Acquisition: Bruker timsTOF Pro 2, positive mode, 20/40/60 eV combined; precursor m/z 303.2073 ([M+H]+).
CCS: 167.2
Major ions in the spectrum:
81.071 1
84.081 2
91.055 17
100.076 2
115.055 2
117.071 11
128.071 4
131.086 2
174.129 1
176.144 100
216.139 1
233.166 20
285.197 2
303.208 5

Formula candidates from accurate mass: C18H26N2O2 (+2.0 ppm), C16H31O3P (-3.5 ppm), C13H27ClN6 (+4.8 ppm), C11H23FN8O (+7.1 ppm), C15H30N2O2S (-9.2 ppm); 10 CHNOPSFCl formulas within 10 ppm. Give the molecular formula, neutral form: C18H26N2O2. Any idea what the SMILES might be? CCCC(=O)NCC(=O)N1CCCCC1Cc1ccccc1.
